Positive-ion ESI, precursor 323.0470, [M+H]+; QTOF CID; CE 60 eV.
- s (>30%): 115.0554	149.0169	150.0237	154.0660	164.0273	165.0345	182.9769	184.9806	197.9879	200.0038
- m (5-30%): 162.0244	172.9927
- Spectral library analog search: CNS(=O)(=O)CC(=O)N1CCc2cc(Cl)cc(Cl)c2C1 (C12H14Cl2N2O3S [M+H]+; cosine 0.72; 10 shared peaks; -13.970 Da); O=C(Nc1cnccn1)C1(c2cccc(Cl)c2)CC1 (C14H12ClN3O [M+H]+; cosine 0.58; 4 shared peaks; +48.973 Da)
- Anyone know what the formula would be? C14H12Cl2N4O
- Total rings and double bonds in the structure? 10
- Report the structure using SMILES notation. NC(=O)c1cncc(N2CCc3c(Cl)cc(Cl)cc3C2)n1
